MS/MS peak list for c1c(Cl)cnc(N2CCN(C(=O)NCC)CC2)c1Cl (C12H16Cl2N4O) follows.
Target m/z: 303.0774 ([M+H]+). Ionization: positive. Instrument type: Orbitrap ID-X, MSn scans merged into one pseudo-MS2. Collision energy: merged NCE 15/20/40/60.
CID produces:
strong (>30%): 188.9981 232.0404
medium (5-30%): 109.9792 153.0214 161.9872 162.9825 163.9665
weak (<5%): 186.9825
